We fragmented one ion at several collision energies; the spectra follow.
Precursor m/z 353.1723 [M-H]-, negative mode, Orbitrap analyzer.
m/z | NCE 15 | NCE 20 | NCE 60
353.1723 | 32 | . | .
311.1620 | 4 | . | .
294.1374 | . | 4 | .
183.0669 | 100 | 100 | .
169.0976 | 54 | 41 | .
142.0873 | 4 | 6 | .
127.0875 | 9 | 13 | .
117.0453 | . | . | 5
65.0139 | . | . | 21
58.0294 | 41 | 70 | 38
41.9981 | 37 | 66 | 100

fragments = 65.0139 C3HN2-; 58.0294 C2H4NO-; 41.9981 CNO-
formula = C18H22N6O2
smiles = CC(=O)NC(CC(C)C)c1nc(Cc2nncn2-c2ccccc2)no1
